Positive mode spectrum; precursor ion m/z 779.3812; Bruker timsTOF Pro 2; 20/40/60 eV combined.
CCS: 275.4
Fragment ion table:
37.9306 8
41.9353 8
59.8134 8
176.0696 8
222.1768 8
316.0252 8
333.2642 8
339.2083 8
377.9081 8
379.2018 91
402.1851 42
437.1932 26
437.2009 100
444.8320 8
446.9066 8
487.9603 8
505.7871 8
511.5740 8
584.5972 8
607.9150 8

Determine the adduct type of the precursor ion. [2M+Na]+. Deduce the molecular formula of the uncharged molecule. C23H26N2O3. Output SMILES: c1(OC2CCN(C(=O)CN3C(=O)CCc4ccccc43)CC2)ccc(C)cc1.
